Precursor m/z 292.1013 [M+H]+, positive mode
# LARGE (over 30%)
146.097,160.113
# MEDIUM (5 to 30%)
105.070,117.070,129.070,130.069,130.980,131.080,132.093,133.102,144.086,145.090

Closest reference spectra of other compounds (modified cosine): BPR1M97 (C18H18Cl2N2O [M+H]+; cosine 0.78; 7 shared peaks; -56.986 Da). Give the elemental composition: C15H17NO3S. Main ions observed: 160.113 C11H14N+, 146.097 C10H12N+, 133.102 C10H13+, 132.093 C10H12+, 130.980 C4H3O3S+, 129.070 C10H9+, 117.070 C9H9+, 105.070 C8H9+. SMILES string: c1ccoc1S(=O)(=O)N1CCc2c(C)cc(C)cc2C1. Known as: 2-(furan-2-sulfonyl)-5,7-dimethyl-1,2,3,4-tetrahydroisoquinoline. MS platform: Bruker timsTOF Pro 2. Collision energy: 40 eV. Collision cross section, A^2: 163.8.
